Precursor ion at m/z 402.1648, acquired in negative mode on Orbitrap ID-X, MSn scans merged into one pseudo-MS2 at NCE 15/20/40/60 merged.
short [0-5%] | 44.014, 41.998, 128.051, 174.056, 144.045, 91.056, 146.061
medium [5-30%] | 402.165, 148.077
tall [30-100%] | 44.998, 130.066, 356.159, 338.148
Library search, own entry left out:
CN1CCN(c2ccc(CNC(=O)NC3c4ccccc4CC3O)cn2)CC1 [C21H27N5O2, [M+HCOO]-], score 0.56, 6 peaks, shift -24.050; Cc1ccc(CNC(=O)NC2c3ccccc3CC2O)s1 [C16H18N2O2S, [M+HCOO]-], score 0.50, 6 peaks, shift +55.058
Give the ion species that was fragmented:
[M+HCOO]-
What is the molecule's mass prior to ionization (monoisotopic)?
357.1664
Possible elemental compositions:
C17H22F3N3O2 (+0.5 ppm), C22H25ClFN (+1.8 ppm), C14H23N5O6 (+4.9 ppm); 29 CHNOPSFCl formulas within 5 ppm
Which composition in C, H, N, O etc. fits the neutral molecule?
C17H22F3N3O2
What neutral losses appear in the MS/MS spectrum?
CH2O2 (formic acid from the adduct) to 356.159
What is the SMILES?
O=C(NCC1CCN(CC(F)(F)F)C1)NC1c2ccccc2CC1O
